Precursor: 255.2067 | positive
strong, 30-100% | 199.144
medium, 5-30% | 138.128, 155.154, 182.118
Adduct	[M+H]+
Neutral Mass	254.1994
Formula	C14H26N2O2
Smiles	CC(C)(C)OC(=O)N1CCC2(CCC(N)C2)CC1
Instrument	Orbitrap ID-X
Collision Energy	NCE 15%
